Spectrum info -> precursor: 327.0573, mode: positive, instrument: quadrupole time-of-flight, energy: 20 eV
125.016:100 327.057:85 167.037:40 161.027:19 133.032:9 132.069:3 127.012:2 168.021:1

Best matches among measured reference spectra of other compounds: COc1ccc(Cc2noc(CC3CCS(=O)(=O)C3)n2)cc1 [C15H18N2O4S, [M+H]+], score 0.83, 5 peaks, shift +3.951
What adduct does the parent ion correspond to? [M+H]+
MolecularFormula: C14H15ClN2O3S
Give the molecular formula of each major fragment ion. 167.037 C8H8ClN2+; 133.032 C5H9O2S+; 125.016 C7H6Cl+
Any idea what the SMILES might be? O=S1(=O)CCC(Cc2nc(Cc3ccccc3Cl)no2)C1
